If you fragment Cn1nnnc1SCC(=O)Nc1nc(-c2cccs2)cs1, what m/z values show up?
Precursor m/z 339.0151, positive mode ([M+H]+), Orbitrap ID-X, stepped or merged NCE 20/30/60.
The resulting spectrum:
m/z 254.9716 intensité 0.57; m/z 226.9768 intensité 1.00; m/z 212.9611 intensité 0.28; m/z 199.9658 intensité 0.49; m/z 180.9889 intensité 0.18; m/z 157.0178 intensité 0.21; m/z 153.9780 intensité 0.20; m/z 139.9749 intensité 0.26
